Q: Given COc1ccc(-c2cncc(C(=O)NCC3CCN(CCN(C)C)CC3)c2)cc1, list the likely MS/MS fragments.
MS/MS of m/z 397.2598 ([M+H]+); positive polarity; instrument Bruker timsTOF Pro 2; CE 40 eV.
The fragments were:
(72.0812, 0.06) C4H10N+ / (124.1125, 0.11) C8H14N+ / (184.0767, 0.14) C12H10NO+ / (212.0716, 0.48) C13H10NO2+ / (295.1452, 0.04) C18H19N2O2+ / (309.1606, 0.09) C19H21N2O2+ / (352.2036, 1.00) C21H26N3O2+
CCS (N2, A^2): 208.5
